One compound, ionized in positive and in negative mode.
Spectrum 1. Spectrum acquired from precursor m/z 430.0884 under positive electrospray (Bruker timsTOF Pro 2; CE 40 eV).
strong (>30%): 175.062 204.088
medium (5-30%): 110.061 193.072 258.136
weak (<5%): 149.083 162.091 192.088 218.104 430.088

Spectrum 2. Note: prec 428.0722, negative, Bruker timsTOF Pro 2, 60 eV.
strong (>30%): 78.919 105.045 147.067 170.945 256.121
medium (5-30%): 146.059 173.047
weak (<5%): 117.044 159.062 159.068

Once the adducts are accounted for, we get 429.0811 from 430.0884 as [M+H]+; 429.0795 from 428.0722 as [M-H]-.
Give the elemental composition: C19H20BrN5O2
Annotate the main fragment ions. from the [M+H]+ precursor, 258.136 C13H16N5O+, 204.088 C9H10N5O+, 175.062 C8H7N4O+, 149.083 C7H9N4+, 110.061 C6H8NO+
Suggested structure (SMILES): Cc1cc(C)n2nc(C(=O)N3CCC(Oc4cccc(Br)c4)CC3)nc2n1
